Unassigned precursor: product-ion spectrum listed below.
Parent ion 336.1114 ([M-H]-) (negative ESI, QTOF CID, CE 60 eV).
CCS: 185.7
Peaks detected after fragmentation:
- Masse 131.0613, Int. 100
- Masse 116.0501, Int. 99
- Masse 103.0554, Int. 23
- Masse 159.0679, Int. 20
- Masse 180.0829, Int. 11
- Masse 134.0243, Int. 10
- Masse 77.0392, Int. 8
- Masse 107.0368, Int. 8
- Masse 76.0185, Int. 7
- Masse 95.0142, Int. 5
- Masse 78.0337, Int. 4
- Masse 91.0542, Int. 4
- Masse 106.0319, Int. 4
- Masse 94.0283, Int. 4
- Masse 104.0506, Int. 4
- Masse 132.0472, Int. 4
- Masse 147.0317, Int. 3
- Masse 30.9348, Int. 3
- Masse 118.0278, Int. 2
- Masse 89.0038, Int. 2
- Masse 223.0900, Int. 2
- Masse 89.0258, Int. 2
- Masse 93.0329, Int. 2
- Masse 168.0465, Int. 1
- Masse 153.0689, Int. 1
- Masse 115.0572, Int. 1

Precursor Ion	C17H14N5O3-
Formula	C17H15N5O3
Rdbe	13
Smiles	n1(CC(=O)Nc2ccc3c(c2)OCO3)nnc(-c2ccccc2C)n1
